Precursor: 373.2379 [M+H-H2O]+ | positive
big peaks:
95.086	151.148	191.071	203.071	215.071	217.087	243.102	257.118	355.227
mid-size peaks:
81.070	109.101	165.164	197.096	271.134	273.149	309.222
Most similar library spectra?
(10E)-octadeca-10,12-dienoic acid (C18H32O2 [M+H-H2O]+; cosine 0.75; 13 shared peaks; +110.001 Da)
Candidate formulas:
C23H34O5 (+1.4 ppm), C17H27FN10 (+2.0 ppm), C11H29F3N10O2 (-3.9 ppm), C24H35FOS (+4.9 ppm); 20 CHNOPSFCl formulas within 5 ppm
Chemical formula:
C23H34O5
Determine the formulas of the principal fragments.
355.227 C23H31O3+; 257.118 C16H17O3+; 243.102 C15H15O3+; 215.071 C13H11O3+; 203.071 C12H11O3+; 191.071 C11H11O3+; 151.148 C11H19+; 95.086 C7H11+
double_bond_equivalents:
7
Can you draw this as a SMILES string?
CCCCCC(O)CCC1C(O)CC2Cc3c(cccc3OCC(=O)O)CC21
What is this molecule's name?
Treprostinil
MS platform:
Orbitrap ID-X
Which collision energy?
NCE 15%
